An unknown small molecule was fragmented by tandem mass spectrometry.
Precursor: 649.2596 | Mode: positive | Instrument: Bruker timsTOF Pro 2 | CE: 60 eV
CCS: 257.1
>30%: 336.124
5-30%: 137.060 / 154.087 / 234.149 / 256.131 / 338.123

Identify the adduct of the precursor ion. [2M+Na]+. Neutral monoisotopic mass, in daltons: 313.1348. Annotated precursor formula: C30H46N2NaO8S2+. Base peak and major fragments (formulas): 336.124 C15H23NNaO4S+; 256.131 C14H19NNaO2+; 234.149 C14H20NO2+; 154.087 C8H12NO2+; 137.060 C8H9O2+. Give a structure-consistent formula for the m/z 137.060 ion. C8H9O2+. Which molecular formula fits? C15H23NO4S. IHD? 5. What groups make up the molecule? amide, furan. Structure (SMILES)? CCc1oc(C(=O)NC2CCCCC2S(C)(=O)=O)cc1C.
